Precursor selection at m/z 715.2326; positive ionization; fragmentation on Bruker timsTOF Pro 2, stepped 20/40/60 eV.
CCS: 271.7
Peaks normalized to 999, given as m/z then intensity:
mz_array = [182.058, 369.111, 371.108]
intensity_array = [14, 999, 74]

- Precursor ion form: [2M+Na]+
- Determine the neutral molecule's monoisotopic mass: 346.1212
- Assigned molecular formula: C15H18N6O2S
- Annotated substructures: sulfonamide, benzene ring, pyrazole
- Enter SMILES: CCn1nc(C)c(S(=O)(=O)Nc2ncn(-c3ccccc3)n2)c1C
